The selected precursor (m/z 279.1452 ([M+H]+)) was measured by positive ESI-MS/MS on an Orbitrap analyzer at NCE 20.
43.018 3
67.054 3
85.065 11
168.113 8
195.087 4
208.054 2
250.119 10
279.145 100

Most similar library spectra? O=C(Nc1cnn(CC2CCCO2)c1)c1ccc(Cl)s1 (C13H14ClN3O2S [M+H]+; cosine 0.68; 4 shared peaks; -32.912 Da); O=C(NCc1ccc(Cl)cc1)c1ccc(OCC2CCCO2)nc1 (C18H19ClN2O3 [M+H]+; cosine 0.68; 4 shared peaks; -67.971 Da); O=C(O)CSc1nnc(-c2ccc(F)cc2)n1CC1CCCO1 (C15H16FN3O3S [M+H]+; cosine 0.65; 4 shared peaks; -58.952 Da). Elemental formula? C13H18N4O3. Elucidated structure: O=C1CC(C(=O)Nc2cnn(CC3CCCO3)c2)CN1.
